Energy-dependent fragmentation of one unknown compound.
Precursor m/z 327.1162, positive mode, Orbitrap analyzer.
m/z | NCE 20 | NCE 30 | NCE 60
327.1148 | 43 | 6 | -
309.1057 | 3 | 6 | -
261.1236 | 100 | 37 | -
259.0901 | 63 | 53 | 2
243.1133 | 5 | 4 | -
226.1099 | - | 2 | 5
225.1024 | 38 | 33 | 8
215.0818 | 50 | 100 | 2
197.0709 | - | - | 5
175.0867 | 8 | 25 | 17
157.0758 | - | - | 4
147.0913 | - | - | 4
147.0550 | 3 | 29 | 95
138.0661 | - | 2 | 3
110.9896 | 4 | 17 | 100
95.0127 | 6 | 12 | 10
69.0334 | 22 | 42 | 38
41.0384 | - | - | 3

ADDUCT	[M+H]+
FORMULA	C18H18N2O2S
SMILES	O=C(Nc1ccc2c(c1)N(C(=O)c1cccs1)CCC2)C1CC1
